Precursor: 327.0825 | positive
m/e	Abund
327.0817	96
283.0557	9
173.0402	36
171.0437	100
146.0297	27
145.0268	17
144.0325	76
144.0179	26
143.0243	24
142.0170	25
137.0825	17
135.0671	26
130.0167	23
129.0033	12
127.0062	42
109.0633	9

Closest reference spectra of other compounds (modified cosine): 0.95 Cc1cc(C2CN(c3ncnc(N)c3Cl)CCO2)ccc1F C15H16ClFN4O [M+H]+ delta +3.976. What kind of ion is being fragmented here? [M+H]+. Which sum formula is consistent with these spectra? C14H13ClF2N4O. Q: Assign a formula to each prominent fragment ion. 171.0437 C6H8ClN4+; 144.0325 C5H7ClN3+; 142.0170 C5H5ClN3+; 135.0671 C6H7N4+; 130.0167 C4H5ClN3+. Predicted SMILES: Nc1ncnc(N2CCOC(c3ccc(F)c(F)c3)C2)c1Cl. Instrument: Bruker timsTOF Pro 2. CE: 40 eV. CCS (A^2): 174.3.
